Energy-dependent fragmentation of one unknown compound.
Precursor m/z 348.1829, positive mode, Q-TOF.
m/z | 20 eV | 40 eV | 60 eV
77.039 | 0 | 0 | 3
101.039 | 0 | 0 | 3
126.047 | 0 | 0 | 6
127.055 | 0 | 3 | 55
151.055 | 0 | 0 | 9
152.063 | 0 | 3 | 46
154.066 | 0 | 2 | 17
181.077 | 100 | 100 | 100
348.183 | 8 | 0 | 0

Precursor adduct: [M+H]+
Assign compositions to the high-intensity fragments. 181.077 C12H9N2+, 154.066 C11H8N+, 152.063 C12H8+, 127.055 C10H7+
Give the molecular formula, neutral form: C20H21N5O
Elucidated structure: Cn1nccc1C1OCCC1NCc1ccc(C#Cc2cn[nH]c2)cc1
